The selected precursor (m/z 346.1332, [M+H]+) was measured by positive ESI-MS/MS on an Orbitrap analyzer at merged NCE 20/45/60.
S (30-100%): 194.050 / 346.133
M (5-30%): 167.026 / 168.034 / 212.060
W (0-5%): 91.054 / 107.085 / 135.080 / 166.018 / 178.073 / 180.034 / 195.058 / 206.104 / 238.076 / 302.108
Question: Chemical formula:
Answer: C16H19N5O2S
Question: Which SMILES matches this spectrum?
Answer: n1cnc(N)c2nc(SCCO)n(CCOc3ccc(C)cc3)c12
Question: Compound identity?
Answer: 2-({6-amino-9-[2-(4-methylphenoxy)ethyl]-9H-purin-8-yl}sulfanyl)ethanol
